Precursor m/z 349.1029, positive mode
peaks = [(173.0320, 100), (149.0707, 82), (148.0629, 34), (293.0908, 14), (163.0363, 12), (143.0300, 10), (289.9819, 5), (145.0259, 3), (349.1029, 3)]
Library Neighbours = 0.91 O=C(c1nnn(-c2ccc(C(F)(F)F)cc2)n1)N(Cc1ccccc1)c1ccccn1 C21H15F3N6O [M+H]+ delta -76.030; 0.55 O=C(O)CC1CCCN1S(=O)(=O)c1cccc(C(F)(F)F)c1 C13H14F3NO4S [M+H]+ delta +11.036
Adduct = [M+H]+
Neutral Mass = 348.0946
Candidate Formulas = C22H14F2O2 (-1.6 ppm), C15H11F3N6O (+2.8 ppm), C13H17FN2O8 (-3.6 ppm), C9H22ClFN6OS2 (-3.7 ppm); 53 CHNOPSFCl formulas within 5 ppm
Formula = C15H11F3N6O
Fragments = 145.0259 C7H4F3+
Smiles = FC(F)(F)c1ccc(-n2nnc(C(=O)Nc3cccc(C)n3)n2)cc1
Instrument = Orbitrap ID-X
Collision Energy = NCE 20%
